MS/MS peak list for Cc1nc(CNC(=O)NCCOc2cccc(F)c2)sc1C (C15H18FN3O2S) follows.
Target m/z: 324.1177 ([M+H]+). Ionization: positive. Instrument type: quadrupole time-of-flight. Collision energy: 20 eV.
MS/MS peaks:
Tall (> 30 %): [126.0376 [C6H8NS+], 143.0644, 169.0435 [C7H9N2OS+]]
Medium (5–30 %): [324.1188 [C15H19FN3O2S+]]
Short (≤ 5 %): [156.0828 [C8H11FNO+]]
Collision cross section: 168.0
